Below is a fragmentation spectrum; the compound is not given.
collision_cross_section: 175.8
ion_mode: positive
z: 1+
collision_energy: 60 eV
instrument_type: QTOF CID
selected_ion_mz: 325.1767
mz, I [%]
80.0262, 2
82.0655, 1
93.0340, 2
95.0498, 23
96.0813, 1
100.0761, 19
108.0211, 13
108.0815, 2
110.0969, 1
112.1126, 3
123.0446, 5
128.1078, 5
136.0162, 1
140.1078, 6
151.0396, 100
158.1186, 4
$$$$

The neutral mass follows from [M+H]+ as 325.1767 - 1.0073 = 324.1694 Da.
10 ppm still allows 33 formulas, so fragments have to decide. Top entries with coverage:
C16H24N2O5 +2.8 ppm, 100%
C14H26F2N2O2S +3.4 ppm, 90%
C16H25ClN4O -7.0 ppm, 94%
C21H24O3 -9.6 ppm, 77%
C16H25ClN4O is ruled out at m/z 158.1186, a fragment that C16H24N2O5 explains as C8H16NO2+.
Top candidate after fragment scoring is C16H24N2O5 at +2.8 ppm with RDBE 6.
Which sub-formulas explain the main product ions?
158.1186 C8H16NO2+, loss of C8H9NO3
151.0396 C8H7O3+, loss of C8H18N2O2
140.1078 C8H14NO+, loss of C8H11NO4
128.1078 C7H14NO+, loss of C9H11NO4
123.0446 C7H7O2+, loss of C9H18N2O3
108.0211 C6H4O2+, loss of C10H21N2O3
100.0761 C5H10NO+, loss of C11H15NO4; methylene-morpholinium
95.0498 C6H7O+, loss of C10H18N2O4
Fragments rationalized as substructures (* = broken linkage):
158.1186 *CC(C)(O)CN1CCOCC1
151.0396 *C(=O)c1ccc(OC)cc1O
140.1078 *CC(*)(C)CN1CCOCC1
128.1078 *C(*)(C)CN1CCOCC1
Confirmed: COc1ccc(C(=O)NCC(C)(O)CN2CCOCC2)c(O)c1 (C16H24N2O5).
The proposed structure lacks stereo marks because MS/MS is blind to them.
